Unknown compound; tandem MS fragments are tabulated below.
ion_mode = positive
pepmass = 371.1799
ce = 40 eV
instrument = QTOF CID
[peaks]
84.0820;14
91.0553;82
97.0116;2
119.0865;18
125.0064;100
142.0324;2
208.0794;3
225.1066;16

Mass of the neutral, [M+H]+ basis: 371.1799 - 1.0073 = 370.1726 Da
Accurate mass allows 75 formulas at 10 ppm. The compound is C21H26N2O2S (+3.0 ppm, 10 rings plus double bonds).
Peak-by-peak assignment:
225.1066 C11H17N2OS+, loss of C10H10O
125.0064 C6H5OS+, loss of C15H22N2O
119.0865 C9H11+, loss of C12H16N2O2S
91.0553 C7H7+, loss of C14H20N2O2S; benzyl/tropylium
84.0820 C5H10N+, loss of C16H17NO2S; tetrahydropyridinium (piperidine type)
The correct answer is 5-methyl-N-[1-(2-phenylbutanoyl)piperidin-4-yl]thiophene-2-carboxamide, C21H26N2O2S, SMILES CCC(C(=O)N1CCC(NC(=O)c2ccc(C)s2)CC1)c1ccccc1.
